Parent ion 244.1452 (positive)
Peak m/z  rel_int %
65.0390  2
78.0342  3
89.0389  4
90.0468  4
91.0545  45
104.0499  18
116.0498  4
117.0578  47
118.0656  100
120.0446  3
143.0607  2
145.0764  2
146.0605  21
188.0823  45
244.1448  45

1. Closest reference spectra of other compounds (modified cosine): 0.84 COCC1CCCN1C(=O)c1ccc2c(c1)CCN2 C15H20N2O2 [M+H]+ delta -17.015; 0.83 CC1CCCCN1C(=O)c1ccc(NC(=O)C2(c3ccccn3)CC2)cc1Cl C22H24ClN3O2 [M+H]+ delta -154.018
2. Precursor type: [M+H]+
3. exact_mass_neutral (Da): 243.1372
4. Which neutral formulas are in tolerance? C11H18FN3O2 (-1.6 ppm), C6H19ClFN7 (+1.9 ppm), C14H17N3O (+3.1 ppm), C13H22ClNO (-4.4 ppm), C7H14FN9 (+9.5 ppm); 8 CHNOPSFCl formulas within 10 ppm
5. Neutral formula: C14H17N3O
6. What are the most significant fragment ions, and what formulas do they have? 188.0823 C10H10N3O+, 146.0605 C9H8NO+, 118.0656 C8H8N+, 117.0578 C8H7N+, 116.0498 C8H6N+, 104.0499 C7H6N+, 90.0468 C7H6+, 89.0389 C7H5+
7. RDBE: 8
8. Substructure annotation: pyridine
9. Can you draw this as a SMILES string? CC(C)(C)c1noc(C2(c3cccnc3)CC2)n1
10. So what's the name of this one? 3-[1-(3-tert-butyl-1,2,4-oxadiazol-5-yl)cyclopropyl]pyridine
11. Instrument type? Bruker timsTOF Pro 2
12. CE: 20/40/60 eV combined
13. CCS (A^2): 165.4
